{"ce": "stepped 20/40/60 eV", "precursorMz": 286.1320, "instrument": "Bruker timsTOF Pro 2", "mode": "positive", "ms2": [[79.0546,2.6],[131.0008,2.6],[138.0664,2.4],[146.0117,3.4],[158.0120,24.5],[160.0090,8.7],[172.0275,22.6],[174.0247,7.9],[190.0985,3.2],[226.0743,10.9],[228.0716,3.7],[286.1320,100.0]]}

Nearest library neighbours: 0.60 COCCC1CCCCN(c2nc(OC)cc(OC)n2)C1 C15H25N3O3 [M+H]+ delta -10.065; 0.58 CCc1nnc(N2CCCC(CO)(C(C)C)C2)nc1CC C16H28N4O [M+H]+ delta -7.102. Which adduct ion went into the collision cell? [M+H]+. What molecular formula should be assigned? C13H20ClN3O2. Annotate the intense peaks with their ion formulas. 226.0743 C10H13ClN3O+, 172.0275 C6H7ClN3O+, 158.0120 C5H5ClN3O+, 146.0117 C4H5ClN3O+. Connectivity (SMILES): CCCOC1CCCN(c2cn[nH]c(=O)c2Cl)CC1.
